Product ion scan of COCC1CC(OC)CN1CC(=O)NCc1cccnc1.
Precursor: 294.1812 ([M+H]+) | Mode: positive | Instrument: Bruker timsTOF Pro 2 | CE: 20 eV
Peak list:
294.181(100) C15H24N3O3+
158.118(98) C8H16NO2+
262.155(45) C14H20N3O2+
230.129(13) C13H16N3O+
126.092(9) C7H12NO+
97.065(5) C6H9O+
94.065(5) C6H8N+
137.071(3) C7H9N2O+
CCS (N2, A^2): 170.2
